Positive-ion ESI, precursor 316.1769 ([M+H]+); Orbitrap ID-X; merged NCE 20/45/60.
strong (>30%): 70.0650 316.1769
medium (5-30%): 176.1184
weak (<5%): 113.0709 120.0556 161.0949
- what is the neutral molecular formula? C16H21N5O2
- What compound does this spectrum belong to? 1-{2-tert-butylimidazo[1,2-b]pyridazine-6-carbonyl}pyrrolidine-2-carboxamide
- Structural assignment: CC(C)(C)c1cn2nc(C(=O)N3CCCC3C(N)=O)ccc2n1
